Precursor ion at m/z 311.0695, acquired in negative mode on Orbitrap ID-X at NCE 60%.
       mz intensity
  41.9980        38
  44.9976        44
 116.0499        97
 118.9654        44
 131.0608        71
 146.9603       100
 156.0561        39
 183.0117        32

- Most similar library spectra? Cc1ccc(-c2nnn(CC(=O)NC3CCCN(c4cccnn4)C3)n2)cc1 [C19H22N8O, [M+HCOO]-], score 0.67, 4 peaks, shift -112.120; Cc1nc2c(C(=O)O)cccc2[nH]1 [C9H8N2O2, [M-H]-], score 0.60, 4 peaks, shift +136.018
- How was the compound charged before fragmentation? [M-H]-
- What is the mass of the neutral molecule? 312.0778
- Assigned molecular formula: C16H13ClN4O
- What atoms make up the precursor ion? C16H12ClN4O-
- Product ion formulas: 156.0561 C9H6N3-, 131.0608 C8H7N2-, 116.0499 C8H6N-
- Which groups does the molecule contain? amide; benzene ring; pyridine; imidazole; aryl chloride
- Report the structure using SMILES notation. N(N=Cc1ccccc1Cl)C(=O)c1c(C)nc2ccccn12
- Identify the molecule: N'-(2-chlorobenzylidene)-2-methylimidazo[1,2-a]pyridine-3-carbohydrazide
